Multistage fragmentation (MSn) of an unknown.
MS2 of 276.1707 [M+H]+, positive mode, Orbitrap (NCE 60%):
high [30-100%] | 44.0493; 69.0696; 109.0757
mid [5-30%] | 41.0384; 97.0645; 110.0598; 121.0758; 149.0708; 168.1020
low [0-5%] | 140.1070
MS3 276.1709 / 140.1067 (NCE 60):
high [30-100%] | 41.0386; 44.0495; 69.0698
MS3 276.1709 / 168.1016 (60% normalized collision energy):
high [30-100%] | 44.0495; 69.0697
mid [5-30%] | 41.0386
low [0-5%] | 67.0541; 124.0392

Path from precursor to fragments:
C15H22N3O2+, minus C7H8N2O gives C8H14NO+
C15H22N3O2+, minus C6H8N2 gives C9H14NO2+
- Molecular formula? C15H21N3O2
- SMILES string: Cc1ccnc(NC(=O)CN(C)C(=O)C2CCCC2)c1
- Compound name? 2-(1-cyclopentyl-N-methylformamido)-N-(4-methylpyridin-2-yl)acetamide
